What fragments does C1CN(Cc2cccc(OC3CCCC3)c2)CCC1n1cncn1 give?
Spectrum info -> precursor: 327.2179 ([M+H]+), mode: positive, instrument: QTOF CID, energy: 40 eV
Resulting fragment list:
# ≤ 5 %
79.0546
# 5–30 %
77.0389
# > 30 %
107.0500 / 175.1125
